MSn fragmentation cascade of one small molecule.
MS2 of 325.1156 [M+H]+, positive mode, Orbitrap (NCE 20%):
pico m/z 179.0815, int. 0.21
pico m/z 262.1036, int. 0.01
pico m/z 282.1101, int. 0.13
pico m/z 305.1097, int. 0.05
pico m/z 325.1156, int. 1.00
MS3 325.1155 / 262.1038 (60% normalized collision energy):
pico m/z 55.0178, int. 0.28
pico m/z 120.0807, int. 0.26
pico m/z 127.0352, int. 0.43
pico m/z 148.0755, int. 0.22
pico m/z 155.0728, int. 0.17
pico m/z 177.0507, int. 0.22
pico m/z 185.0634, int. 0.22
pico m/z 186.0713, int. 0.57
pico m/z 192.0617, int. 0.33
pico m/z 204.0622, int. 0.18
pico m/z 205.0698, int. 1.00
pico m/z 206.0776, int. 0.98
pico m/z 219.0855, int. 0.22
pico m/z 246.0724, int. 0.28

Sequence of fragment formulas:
C16H16F3N2O2+, minus CH2FNO gives C15H14F2NO+
Q: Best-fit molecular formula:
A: C16H15F3N2O2
Q: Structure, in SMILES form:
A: CN1C(=O)NC(c2cccc(C(F)(F)F)c2)C2=C1CCCC2=O
